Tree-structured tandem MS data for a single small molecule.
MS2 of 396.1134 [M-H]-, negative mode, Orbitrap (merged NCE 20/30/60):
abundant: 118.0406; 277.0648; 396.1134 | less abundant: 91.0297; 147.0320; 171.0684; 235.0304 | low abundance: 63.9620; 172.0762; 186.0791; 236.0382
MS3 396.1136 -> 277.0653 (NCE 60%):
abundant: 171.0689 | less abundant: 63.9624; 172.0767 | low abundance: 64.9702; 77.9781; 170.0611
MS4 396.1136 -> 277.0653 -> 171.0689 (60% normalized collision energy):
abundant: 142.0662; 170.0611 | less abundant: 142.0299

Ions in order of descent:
C19H18N5O3S- -(C6H5N3)-> C13H13N2O3S- -(C2H4NO2S)-> C11H9NO-
FORMULA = C19H19N5O3S
SMILES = CC(NS(=O)(=O)c1cc2c3c(c1)CC(=O)N3CCC2)c1nnc2ccccn12
